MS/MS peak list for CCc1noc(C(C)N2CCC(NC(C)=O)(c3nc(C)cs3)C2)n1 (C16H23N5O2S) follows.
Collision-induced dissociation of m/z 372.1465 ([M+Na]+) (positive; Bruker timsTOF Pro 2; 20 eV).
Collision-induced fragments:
372.1474 (100) <C16H23N5NaO2S+>
252.1168 (99) <C12H18N3OS+>
274.0988 (51) <C12H17N3NaOS+>
193.0784 (14) <C10H13N2S+>
276.0963 (4)
254.1170 (3)
CCS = 187.7
